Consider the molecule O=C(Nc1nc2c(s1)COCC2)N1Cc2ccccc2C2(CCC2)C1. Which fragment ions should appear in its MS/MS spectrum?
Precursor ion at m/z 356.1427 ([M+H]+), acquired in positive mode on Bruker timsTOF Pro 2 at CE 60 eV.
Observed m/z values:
strong (>30%): 129.070 [C10H9+] 128.062 [C10H8+] 153.012 [C6H5N2OS+] 115.055 [C9H7+]
medium (5-30%): 91.055 [C7H7+] 142.078 [C11H10+] 127.055 [C10H7+] 141.070 [C11H9+] 183.023
weak (<5%): 157.102 [C12H13+]
